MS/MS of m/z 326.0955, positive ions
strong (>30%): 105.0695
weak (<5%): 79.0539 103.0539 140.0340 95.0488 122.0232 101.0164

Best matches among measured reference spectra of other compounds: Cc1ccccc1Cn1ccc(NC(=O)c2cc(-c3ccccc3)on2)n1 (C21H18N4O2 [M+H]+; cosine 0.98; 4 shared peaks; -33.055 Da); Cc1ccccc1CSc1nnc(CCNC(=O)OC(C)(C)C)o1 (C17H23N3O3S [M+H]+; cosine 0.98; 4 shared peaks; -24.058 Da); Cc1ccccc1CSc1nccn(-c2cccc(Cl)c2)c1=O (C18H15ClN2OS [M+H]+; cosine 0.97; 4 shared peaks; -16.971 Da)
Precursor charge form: [M+H]+
Molecular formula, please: C17H15N3O2S
Please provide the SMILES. Cc1ccc(Cn2cccc(C(=O)Nc3nccs3)c2=O)cc1
Instrument: Orbitrap ID-X
Collision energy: NCE 60%
